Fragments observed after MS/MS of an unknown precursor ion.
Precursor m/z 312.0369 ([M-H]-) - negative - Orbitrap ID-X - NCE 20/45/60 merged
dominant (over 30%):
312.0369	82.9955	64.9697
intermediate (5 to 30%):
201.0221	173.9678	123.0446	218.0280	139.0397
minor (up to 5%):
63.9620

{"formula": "C13H15NO4S2", "smiles": "COc1ccc(S(=O)(=O)NCc2cccs2)cc1OC", "name": "3,4-dimethoxy-N-(2-thienylmethyl)benzenesulfonamide"}
